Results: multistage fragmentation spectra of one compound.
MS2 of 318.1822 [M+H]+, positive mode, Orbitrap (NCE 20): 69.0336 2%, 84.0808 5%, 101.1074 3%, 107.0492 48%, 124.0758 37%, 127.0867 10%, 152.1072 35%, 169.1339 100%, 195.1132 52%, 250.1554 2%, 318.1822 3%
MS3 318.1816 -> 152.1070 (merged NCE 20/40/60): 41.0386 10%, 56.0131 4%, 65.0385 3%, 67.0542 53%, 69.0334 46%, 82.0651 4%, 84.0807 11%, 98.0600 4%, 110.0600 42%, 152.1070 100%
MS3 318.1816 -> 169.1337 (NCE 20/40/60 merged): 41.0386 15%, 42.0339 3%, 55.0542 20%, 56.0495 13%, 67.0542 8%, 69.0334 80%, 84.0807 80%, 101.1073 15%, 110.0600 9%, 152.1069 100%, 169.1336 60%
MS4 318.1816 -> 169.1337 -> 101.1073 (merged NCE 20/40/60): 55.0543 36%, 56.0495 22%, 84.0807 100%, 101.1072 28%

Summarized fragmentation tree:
C17H24N3O3+ -(C8H10N2O2)-> C9H14NO+
C17H24N3O3+ -(C8H7NO2)-> C9H17N2O+ -(C4H4O)-> C5H13N2+
Formula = C17H23N3O3
Smiles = O=C(NCc1cccc(O)c1)NC1CCN(C(=O)C2CC2)CC1
